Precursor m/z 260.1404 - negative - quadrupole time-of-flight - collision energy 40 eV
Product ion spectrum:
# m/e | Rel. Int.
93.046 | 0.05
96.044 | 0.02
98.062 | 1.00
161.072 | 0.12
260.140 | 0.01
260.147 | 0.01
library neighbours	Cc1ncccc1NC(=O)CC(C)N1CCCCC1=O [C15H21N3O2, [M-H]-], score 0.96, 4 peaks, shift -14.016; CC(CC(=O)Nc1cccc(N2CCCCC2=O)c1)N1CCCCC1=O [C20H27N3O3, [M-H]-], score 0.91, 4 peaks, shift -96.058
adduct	[M-H]-
neutral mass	261.1477
formula	C14H19N3O2
smiles	CC(CC(=O)Nc1cccnc1)N1CCCCC1=O
